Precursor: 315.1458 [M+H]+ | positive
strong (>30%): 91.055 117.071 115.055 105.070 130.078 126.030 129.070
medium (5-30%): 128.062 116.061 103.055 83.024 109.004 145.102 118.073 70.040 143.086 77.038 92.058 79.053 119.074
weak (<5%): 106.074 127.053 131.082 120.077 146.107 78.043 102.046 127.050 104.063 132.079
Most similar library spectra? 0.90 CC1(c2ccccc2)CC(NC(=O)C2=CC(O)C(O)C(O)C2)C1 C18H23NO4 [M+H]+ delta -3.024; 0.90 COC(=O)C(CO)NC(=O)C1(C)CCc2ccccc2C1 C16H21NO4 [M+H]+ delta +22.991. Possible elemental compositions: C16H18N4O3 (+2.0 ppm), C12H23FO8 (+2.6 ppm), C12H24ClFN2O4 (-7.4 ppm); 41 CHNOPSFCl formulas within 10 ppm. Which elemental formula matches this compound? C16H18N4O3. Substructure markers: 91.055 = benzyl/tropylium. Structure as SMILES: CCC1c2ccccc2CCN1C(=O)c1[nH]c(=O)[nH]c(=O)c1N. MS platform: Bruker timsTOF Pro 2. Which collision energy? 60 eV. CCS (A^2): 171.7.
